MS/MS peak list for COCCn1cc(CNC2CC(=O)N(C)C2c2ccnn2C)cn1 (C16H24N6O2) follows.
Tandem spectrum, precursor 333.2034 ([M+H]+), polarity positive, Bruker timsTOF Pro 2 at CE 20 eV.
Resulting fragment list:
127.0868 76
139.0871 999
207.1239 64
233.1399 102
260.1495 92
333.2038 850
Collision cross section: 173.7
